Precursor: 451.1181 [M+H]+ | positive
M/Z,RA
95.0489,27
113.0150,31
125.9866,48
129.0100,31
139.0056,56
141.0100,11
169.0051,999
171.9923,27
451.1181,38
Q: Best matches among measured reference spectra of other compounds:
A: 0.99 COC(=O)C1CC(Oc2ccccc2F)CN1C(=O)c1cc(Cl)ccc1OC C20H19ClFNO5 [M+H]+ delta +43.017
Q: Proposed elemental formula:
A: C22H24Cl2N2O4
Q: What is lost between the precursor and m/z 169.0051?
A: C14H19ClN2O2
Q: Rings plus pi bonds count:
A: 11
Q: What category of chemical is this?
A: Benzoic acids and derivatives
Q: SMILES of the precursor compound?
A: c1(C(=O)N2CC(C)N(C(=O)c3cc(Cl)ccc3OC)CC2C)cc(Cl)ccc1OC
Q: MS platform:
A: Orbitrap ID-X
Q: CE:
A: NCE 20/30/60 merged
